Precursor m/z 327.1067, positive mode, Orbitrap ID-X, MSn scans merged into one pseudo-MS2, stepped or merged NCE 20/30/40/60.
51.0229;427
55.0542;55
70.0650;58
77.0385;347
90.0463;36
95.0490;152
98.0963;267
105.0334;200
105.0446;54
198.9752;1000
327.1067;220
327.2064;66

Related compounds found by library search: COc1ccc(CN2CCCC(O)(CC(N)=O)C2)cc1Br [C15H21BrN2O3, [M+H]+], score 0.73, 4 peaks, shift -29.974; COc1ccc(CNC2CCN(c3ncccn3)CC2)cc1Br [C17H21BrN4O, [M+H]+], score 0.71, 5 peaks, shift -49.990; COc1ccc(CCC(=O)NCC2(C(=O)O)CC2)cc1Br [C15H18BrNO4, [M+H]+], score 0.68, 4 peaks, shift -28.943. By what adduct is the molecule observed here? [M+H]+. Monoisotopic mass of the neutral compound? 326.0994. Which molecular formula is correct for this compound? C15H23BrN2O. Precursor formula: C15H24BrN2O+. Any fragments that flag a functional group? 77.0385 = phenyl. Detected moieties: methoxy, tertiary amine, benzene ring, piperidine, aryl bromide. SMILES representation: COc1ccc(CN(C)C2CCN(C)CC2)cc1Br.
